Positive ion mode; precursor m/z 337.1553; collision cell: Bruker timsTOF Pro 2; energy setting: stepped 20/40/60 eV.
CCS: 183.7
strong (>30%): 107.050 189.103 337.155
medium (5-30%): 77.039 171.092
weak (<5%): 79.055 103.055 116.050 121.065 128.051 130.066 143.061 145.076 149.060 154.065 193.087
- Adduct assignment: [M+H]+
- What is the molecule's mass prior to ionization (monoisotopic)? 336.1474
- Identify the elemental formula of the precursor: C20H21N2O3+
- Major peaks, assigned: 189.103 C11H13N2O+; 171.092 C11H11N2+; 121.065 C8H9O+; 107.050 C7H7O+; 77.039 C6H5+
- formula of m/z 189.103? C11H13N2O+
- To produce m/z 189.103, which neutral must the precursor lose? C9H8O2
- Which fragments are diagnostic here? 107.050 = hydroxybenzyl, 77.039 = phenyl
- Candidate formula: C20H20N2O3
- Degree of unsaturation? 12
- Notes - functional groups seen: amide, phenol, nitrile, benzene ring, morpholine
- Give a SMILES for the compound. N#Cc1cccc(C2CN(C(=O)CCc3ccc(O)cc3)CCO2)c1
